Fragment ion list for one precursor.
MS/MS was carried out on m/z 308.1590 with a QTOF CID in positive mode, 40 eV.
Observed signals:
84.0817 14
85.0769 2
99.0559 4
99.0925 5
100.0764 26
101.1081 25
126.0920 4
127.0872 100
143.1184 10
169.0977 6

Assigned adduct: [M+H]+. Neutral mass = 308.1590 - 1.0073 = 307.1517 Da.
Mass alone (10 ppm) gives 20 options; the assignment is C13H20F3N3O2, error +3.1 ppm, RDBE 4.
Fragment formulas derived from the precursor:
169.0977 C8H13N2O2+, loss of C5H8F3N
143.1184 C7H15N2O+, loss of C6H6F3NO
127.0872 C6H11N2O+, loss of C7H10F3NO
101.1081 C5H13N2+, loss of C8H8F3NO2
100.0764 C5H10NO+, loss of C8H11F3N2O
99.0925 C5H11N2+, loss of C8H10F3NO2
84.0817 C5H10N+, loss of C8H11F3N2O2
Our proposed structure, CC(=O)N1CCCN(C(=O)NCC2(C(F)(F)F)CC2)CC1, matches the formula C13H20F3N3O2.
